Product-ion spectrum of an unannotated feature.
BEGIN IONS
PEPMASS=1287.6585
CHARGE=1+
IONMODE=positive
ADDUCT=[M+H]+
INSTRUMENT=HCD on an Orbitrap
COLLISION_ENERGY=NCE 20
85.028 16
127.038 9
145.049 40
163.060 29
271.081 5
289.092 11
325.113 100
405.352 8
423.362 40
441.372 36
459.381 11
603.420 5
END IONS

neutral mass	1286.6507
fragments	325.113 C12H21O10+, 289.092 C12H17O8+, 163.060 C6H11O5+, 145.049 C6H9O4+, 127.038 C6H7O3+, 85.028 C4H5O2+
formula	C60H102O29
groups	alcohol; glycoside; steroid-type tetracycle
smiles	CC(CCC(OC1OC(COC2OC(CO)C(O)C(O)C2O)C(O)C(O)C1OC1OC(CO)C(O)C(O)C1O)C(C)(C)O)C1CCC2(C)C3CC=C4C(CCC(OC5OC(CO)C(OC6OC(CO)C(O)C(O)C6O)C(O)C5O)C4(C)C)C3(C)C(O)CC12C
name	Isomogroside V
